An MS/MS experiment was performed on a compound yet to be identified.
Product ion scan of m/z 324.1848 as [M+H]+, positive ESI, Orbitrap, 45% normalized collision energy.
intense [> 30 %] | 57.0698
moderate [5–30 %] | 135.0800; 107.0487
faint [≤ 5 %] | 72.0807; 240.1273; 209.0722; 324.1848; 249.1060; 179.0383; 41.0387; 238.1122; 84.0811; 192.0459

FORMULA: C17H26ClN3O
GROUPS: amide, tertiary amine, aniline nitrogen, benzene ring, piperazine, aryl chloride
SMILES: CCN1CCN(c2c(Cl)cccc2NC(=O)C(C)(C)C)CC1
